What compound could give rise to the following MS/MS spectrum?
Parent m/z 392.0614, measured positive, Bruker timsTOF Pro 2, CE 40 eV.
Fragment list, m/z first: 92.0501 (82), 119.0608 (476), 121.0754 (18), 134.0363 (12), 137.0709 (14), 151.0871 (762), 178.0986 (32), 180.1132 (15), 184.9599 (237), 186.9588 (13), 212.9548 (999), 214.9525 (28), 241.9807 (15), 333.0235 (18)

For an [M+H]+ ion, the uncharged species has mass 392.0614 - 1.0073 = 391.0541 Da.
Allowing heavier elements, C17H18BrN3O3 fits at +2.5 ppm (RDBE 10).
Fragment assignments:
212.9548 C8H6BrO2+, loss of C9H13N3O
184.9599 C7H6BrO+, loss of C10H13N3O2
178.0986 C9H12N3O+, loss of C8H7BrO2
151.0871 C8H11N2O+, loss of C9H8BrNO2
119.0608 C7H7N2+, loss of C10H12BrNO3
Parts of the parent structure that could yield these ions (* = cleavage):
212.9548 *Cc1ccc(C(=O)O)cc1Br
184.9599 *C(=O)c1ccc(*)c(Br)c1
178.0986 *N1CCc2nc(COC)ncc2C1
Everything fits 3-bromo-4-{[2-(methoxymethyl)-5H,6H,7H,8H-pyrido[4,3-d]pyrimidin-6-yl]methyl}benzoic acid, C17H18BrN3O3, SMILES COCc1ncc2c(n1)CCN(Cc1ccc(C(=O)O)cc1Br)C2.
